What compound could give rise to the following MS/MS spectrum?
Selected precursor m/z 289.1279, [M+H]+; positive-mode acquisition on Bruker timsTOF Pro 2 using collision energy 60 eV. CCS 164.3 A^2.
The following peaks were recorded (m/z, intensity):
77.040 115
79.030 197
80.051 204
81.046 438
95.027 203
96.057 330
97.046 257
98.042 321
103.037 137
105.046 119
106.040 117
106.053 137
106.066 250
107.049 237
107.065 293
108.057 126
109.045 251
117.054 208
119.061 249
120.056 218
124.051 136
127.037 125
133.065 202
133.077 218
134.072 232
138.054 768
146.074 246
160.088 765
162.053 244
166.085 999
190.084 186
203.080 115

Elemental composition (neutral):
C12H15F3N4O
Top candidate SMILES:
NC(=O)c1cncc(N2CCCC(CC(F)(F)F)C2)n1
